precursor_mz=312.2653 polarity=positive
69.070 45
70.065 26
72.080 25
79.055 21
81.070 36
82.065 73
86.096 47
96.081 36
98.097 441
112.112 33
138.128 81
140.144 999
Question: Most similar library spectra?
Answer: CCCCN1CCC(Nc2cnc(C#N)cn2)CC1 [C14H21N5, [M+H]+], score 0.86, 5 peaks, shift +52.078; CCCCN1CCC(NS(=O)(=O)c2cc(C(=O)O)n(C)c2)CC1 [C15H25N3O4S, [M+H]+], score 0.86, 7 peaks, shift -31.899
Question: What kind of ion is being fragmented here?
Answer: [M+H]+
Question: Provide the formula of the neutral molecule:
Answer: C17H33N3O2
Question: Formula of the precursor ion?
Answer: C17H34N3O2+
Question: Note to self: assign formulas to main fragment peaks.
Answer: 140.144 C9H18N+, 138.128 C9H16N+, 98.097 C6H12N+
Question: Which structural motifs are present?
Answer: amide; tertiary amine; piperidine
Question: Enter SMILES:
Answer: CCCN1CCC(CNC(=O)CNC(=O)CC(C)(C)C)CC1
Question: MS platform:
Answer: Bruker timsTOF Pro 2
Question: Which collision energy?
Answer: 60 eV
Question: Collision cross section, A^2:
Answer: 173.4
